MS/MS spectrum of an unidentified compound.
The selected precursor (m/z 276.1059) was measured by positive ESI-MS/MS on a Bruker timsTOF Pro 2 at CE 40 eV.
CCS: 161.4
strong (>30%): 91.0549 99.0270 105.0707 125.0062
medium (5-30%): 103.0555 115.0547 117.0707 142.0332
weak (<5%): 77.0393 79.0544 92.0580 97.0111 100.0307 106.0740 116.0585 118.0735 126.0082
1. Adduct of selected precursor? [M+H]+
2. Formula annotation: C15H17NO2S
3. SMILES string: Cc1cscc1C(=O)NC(CCO)c1ccccc1
